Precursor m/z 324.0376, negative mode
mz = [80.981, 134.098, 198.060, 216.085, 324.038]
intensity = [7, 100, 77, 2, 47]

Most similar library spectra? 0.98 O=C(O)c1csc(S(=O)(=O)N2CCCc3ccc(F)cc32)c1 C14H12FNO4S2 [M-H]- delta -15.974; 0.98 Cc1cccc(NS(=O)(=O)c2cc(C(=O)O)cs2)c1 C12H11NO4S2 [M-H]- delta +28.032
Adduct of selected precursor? [M-H]-
Elemental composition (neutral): C14H15NO4S2
Which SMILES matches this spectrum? CC(C)c1ccccc1NS(=O)(=O)c1cc(C(=O)O)cs1
Instrument: Bruker timsTOF Pro 2
Energy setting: 20 eV
CCS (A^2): 171.4
